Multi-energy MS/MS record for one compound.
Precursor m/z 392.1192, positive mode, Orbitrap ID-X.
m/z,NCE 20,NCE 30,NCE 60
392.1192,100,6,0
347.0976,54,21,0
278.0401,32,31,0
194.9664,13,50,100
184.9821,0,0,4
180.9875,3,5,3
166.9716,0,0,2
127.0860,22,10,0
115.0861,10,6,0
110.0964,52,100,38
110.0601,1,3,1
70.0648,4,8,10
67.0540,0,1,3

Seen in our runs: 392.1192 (C19H23ClN3O2S+) tops the low-energy scan, 194.9664 (C9H4ClOS+) tops the high-energy scan.
adduct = [M+H]+
fragments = 347.0976 C18H20ClN2OS+; 278.0401 C14H13ClNOS+; 194.9664 C9H4ClOS+; 127.0860 C6H11N2O+; 110.0964 C7H12N+
formula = C19H22ClN3O2S
smiles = C1CC(C(N)=O)N(C2CCN(C(=O)c3cc4c(Cl)cccc4s3)CC2)C1
